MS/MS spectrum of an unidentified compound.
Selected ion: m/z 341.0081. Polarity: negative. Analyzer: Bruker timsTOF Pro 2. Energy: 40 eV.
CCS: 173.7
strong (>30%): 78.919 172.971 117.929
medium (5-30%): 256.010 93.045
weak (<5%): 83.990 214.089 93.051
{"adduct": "[M-H]-", "neutral_mass": "342.0150", "precursor_ion": "C12H14BrN4OS-", "fragments": "256.010 C9H11BrN3O-, 172.971 C5H6BrN2-, 93.045 C5H5N2-, 78.919 Br-", "diagnostic_ions": "78.919 = bromide", "formula": "C12H15BrN4OS", "rdbe": "7", "groups": "amide; pyrazole; thiazole; aryl bromide", "smiles": "CCc1n[nH]c(C(=O)NC(C)(C)c2nccs2)c1Br"}
